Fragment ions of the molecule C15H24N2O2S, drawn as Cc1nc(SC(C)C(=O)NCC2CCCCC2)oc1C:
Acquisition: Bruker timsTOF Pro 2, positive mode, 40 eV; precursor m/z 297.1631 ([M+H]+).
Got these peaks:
major (over 30%)	140.144 156.049
moderate (5 to 30%)	96.081 97.102 98.060 129.025 130.033 158.046 184.043
minor (up to 5%)	69.070 72.045 74.060 95.086 112.112 140.108
Ion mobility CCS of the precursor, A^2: 176.5
